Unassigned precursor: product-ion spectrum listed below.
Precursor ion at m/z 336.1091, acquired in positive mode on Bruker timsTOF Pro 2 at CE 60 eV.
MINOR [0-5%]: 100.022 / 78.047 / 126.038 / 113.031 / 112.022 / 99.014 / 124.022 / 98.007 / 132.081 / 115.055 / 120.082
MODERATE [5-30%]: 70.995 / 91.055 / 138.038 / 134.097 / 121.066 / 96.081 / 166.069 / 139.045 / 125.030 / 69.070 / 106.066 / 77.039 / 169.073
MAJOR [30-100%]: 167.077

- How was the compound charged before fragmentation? [M+H]+
- Best-fit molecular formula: C17H21NO2S2
- Top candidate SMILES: COc1cccc(CS(=O)Cc2csc(C3CCCC3)n2)c1
